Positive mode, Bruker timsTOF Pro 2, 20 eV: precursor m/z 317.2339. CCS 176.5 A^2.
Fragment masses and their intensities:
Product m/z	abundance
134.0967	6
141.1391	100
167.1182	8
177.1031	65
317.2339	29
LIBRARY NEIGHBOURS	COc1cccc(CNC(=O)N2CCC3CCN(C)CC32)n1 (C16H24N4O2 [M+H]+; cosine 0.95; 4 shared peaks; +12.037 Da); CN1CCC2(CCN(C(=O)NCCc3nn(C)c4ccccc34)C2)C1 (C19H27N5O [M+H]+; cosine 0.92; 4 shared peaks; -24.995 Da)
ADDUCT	[M+H]+
FORMULA	C18H28N4O
FRAGMENTS	177.1031 C10H13N2O+, 167.1182 C9H15N2O+, 141.1391 C8H17N2+, 134.0967 C9H12N+
SMILES	CC(C)C(NC(=O)N1CCC2CCC(C1)N2C)c1ccccn1
